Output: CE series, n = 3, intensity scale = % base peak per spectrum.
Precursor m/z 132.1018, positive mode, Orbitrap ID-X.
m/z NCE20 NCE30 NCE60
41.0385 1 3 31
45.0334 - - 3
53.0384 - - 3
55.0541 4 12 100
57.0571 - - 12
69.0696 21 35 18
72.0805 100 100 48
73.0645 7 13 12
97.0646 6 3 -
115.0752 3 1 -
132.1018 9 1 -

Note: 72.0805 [C4H10N+] is the top peak at low CE, replaced by 55.0541 [C4H7+] once the energy is high.
State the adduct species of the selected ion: [M+H]+
Formula: C6H13NO2
Report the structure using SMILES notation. CC(C)C(N)CC(=O)O
